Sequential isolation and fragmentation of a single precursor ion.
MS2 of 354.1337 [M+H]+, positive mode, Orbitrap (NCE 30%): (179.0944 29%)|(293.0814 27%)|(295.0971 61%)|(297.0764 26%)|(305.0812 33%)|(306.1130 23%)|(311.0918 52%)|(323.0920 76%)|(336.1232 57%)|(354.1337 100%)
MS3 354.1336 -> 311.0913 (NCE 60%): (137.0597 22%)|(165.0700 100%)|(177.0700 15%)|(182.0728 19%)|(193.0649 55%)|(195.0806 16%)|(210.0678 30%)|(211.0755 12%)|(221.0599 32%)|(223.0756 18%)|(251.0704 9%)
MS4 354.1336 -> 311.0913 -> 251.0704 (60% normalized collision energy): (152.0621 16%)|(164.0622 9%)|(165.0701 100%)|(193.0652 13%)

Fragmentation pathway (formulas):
C20H20NO5+ -(C2H5N)-> C18H15O5+ -(C2H4O2)-> C16H11O3+
FORMULA	C20H19NO5
NP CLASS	Alkaloids > Tyrosine alkaloids
NAME	Parfumine
SMILES	COc1cc2c(cc1O)C1(Cc3ccc4c(c3C1=O)OCO4)N(C)CC2
